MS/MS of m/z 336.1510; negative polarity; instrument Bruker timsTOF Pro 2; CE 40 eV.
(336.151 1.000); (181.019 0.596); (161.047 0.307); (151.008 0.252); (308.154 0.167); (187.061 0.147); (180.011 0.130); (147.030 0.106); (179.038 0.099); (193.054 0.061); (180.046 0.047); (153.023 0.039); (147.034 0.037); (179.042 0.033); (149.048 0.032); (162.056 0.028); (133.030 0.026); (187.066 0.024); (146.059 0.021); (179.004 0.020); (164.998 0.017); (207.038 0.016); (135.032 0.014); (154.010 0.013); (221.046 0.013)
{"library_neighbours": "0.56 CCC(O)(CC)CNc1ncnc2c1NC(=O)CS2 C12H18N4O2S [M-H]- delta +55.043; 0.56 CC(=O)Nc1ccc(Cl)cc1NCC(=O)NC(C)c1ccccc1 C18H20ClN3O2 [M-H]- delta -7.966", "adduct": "[M-H]-", "candidate_formulas": "C15H23N5O2S (+3.1 ppm), C11H23N5O7 (-4.4 ppm), C13H25FN3O4P (+4.8 ppm), C12H27N5O2S2 (-6.9 ppm), C18H25FNO2P (-7.2 ppm); 37 CHNOPSFCl formulas within 10 ppm", "formula": "C15H23N5O2S", "smiles": "CC1CN(CCCNc2ncnc3c2NC(=O)CS3)CCCO1"}
